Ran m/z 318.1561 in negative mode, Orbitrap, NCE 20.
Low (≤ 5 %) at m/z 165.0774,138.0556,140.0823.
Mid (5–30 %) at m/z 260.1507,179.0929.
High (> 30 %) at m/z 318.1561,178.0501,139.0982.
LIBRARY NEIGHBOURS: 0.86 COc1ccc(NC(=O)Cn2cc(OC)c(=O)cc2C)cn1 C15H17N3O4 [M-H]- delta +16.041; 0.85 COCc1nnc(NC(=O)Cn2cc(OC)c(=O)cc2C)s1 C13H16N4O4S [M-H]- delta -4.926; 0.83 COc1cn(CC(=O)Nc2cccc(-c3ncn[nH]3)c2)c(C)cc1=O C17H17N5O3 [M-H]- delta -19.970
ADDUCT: [M-H]-
NEUTRAL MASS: 319.1644
FORMULA: C15H21N5O3
SMILES: COc1cn(CC(=O)Nc2n[nH]c(CC(C)C)n2)c(C)cc1=O
